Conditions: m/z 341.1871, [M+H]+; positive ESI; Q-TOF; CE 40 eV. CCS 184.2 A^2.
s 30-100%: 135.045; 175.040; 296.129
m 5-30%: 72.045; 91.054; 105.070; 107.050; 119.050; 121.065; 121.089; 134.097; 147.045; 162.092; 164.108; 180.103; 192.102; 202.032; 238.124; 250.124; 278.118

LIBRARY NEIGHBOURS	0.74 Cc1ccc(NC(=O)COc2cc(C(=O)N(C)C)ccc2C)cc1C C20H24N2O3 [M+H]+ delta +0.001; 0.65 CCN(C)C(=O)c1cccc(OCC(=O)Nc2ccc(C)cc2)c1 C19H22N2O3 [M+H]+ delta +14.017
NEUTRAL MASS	340.1787
CANDIDATE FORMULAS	C20H24N2O3 (+3.3 ppm), C18H26F2N2S (+4.0 ppm), C17H25F5O (-8.0 ppm); 41 CHNOPSFCl formulas within 10 ppm
FORMULA	C20H24N2O3
FRAGMENTS	296.129 C18H18NO3+, 175.040 C10H7O3+, 135.045 C8H7O2+
NEUTRAL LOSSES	C2H7N (dimethylamine or ethylamine) to 296.129
RDBE	10
GROUPS	amide, benzene ring
SMILES	Cc1cc(C)cc(NC(=O)COc2cc(C(=O)N(C)C)ccc2C)c1
